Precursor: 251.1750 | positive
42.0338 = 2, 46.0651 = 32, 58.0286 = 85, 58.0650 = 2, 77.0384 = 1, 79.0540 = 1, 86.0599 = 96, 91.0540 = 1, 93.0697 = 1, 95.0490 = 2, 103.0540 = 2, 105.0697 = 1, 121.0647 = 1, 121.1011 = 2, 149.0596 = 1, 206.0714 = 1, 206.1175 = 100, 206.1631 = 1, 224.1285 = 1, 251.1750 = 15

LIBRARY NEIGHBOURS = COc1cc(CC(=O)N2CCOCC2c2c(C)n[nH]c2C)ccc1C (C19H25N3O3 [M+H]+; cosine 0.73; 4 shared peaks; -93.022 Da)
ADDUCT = [M+H]+
CANDIDATE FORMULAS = C14H22N2O2 (-1.6 ppm), C9H23ClN6 (+1.8 ppm), C7H22N8S (-4.4 ppm), C7H19FN8O (+4.5 ppm)
FORMULA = C14H22N2O2
CLASS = Benzene and substituted derivatives / Phenoxy compounds
GROUPS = tertiary amine; carbamate; benzene ring
SMILES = CCN(C)C(=O)Oc1cccc(C(C)N(C)C)c1
NAME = rivastigmine
INSTRUMENT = Orbitrap ID-X, MSn scans merged into one pseudo-MS2
COLLISION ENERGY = stepped or merged NCE 15/20/40/60
